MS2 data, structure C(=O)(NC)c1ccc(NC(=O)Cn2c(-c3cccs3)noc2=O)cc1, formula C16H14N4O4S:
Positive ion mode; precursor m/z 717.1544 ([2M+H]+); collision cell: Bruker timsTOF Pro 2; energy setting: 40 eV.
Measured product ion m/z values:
# mass/charge  Height  Annotation
137.0165  6  C6H5N2S+
151.0886  4
188.0853  4
258.0704  9  C13H12N3OS+
287.0966  11
328.0384  89  C15H10N3O4S+
359.0806  100  C16H15N4O4S+
Ion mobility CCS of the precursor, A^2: 264.0
